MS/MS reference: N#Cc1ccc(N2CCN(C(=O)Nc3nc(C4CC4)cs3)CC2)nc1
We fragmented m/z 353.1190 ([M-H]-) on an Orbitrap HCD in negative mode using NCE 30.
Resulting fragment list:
{"productMz": [118.0406, 139.0330, 187.0981, 353.1183],
 "ab": [9, 29, 100, 2],
 "ann": ["C6H4N3-", "C6H7N2S-", "C10H11N4-", "C17H17N6OS-"]}
